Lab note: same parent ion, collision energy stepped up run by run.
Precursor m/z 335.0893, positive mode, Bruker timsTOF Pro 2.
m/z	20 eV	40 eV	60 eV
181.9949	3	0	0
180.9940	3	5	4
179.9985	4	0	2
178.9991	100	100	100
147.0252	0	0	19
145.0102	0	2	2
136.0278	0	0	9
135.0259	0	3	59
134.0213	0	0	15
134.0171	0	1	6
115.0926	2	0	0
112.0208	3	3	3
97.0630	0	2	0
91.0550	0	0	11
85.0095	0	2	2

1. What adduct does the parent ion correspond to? [M+H]+
2. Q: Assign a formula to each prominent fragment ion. 178.9991 C9H7S2+
3. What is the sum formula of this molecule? C16H18N2O2S2
4. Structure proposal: O=C(NC(c1cccs1)c1cccs1)NC1CC2CCC1O2
